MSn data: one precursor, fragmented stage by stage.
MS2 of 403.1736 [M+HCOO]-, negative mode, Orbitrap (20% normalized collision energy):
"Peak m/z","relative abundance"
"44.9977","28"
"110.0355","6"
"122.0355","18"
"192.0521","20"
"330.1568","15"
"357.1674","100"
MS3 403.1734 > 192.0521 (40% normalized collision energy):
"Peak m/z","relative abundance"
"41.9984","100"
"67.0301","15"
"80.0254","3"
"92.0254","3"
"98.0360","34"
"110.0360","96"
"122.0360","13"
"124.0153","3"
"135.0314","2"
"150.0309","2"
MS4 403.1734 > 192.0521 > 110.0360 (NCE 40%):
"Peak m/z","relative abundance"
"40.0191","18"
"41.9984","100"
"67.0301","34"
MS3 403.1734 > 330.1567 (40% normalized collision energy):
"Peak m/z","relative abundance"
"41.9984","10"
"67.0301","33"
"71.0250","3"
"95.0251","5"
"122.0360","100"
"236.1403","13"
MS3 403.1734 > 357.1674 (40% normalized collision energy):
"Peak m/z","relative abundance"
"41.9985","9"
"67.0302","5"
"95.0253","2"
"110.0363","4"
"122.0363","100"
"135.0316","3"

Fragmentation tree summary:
C18H23N6O5- -(C11H17NO3)-> C7H6N5O2-
C18H23N6O5- -(C2H3NO2)-> C16H20N5O3-
C18H23N6O5- -(CH2O2)-> C17H21N6O3-
{"formula": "C17H22N6O3", "smiles": "O=C(Cn1ncn2nccc2c1=O)NC1CC(=O)N(C2CCCCC2)C1"}
